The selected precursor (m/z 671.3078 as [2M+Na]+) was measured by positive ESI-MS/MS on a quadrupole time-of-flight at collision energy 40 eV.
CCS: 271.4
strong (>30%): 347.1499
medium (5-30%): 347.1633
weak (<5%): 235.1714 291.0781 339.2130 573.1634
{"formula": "C18H20N4O2"}
